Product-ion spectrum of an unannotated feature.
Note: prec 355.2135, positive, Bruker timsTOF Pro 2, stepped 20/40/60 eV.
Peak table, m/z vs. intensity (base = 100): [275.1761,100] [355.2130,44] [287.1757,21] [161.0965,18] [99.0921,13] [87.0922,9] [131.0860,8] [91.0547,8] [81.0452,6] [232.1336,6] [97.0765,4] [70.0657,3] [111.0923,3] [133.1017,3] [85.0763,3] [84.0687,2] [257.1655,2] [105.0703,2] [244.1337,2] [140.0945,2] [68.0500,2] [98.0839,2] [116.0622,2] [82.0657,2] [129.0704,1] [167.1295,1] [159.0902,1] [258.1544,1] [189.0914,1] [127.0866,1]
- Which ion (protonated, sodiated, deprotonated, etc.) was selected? [M+H]+
- Top-ranked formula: C20H26N4O2
- Report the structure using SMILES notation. O=C(COc1ccc2c(c1)CCCC2)N1CCN(Cc2ncc[nH]2)CC1
